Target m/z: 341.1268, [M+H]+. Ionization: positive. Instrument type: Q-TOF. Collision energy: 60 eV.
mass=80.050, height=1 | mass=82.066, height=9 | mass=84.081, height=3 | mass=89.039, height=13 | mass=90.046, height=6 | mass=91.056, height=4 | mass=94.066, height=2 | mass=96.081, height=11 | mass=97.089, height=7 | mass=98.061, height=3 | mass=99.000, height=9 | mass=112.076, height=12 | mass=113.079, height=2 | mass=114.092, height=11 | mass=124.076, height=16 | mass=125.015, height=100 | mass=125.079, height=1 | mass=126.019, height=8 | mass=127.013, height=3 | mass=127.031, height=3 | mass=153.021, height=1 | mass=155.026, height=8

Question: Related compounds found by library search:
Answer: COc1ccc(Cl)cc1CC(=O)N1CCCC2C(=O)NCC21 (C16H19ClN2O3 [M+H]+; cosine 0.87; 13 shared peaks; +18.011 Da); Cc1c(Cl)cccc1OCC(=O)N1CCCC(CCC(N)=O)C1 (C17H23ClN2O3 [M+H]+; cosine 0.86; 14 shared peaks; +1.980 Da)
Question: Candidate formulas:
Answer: C16H27Cl2FS (+0.2 ppm), C16H21ClN2O4 (+1.6 ppm), C16H24Cl2F2O (+6.8 ppm); 70 CHNOPSFCl formulas within 10 ppm
Question: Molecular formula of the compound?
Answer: C16H21ClN2O4
Question: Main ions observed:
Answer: 125.015 C7H6Cl+; 124.076 C7H10NO+; 112.076 C6H10NO+; 96.081 C6H10N+; 89.039 C7H5+
Question: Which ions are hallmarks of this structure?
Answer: 125.015 = chlorobenzyl
Question: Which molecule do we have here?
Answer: 1-[2-(4-chloro-2-methylphenoxy)acetyl]-2-(methoxymethyl)pyrrolidine-2-carboxamide
Question: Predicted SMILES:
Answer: COCC1(C(N)=O)CCCN1C(=O)COc1ccc(Cl)cc1C
